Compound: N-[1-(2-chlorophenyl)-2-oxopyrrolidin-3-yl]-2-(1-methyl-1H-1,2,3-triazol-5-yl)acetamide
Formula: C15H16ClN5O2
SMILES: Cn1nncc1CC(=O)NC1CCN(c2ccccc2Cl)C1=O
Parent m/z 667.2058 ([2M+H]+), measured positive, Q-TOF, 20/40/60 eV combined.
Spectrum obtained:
**dominant** 334.1066 [C15H17ClN5O2+] 306.1008
**intermediate** 194.0351 139.0868 124.0507 [C5H6N3O+] 96.0454 [C5H6NO+]
